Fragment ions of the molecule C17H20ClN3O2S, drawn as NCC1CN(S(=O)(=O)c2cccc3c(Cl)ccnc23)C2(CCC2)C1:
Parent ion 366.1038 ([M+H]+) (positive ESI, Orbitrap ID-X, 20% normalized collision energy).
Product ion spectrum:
79.0542   19%, 81.0698   4%,
107.0855   18%, 122.0965   13%,
123.1042   13%, 124.1121   16%,
140.1309   4%, 242.9990   22%,
254.9990   13%, 269.0149   4%,
349.0770   15%, 366.1032   100%
